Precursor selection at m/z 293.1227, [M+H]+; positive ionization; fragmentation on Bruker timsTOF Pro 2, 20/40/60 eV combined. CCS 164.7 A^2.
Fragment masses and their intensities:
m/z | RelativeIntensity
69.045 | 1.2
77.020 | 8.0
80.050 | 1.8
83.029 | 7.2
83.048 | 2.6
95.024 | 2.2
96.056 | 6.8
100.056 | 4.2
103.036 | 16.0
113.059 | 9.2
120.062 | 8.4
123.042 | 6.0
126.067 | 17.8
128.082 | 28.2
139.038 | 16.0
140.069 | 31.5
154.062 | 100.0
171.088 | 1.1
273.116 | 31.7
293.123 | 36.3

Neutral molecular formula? C11H15F3N4O2. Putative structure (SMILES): COc1nn(C)cc1NC(=O)NCC1CC1C(F)(F)F.
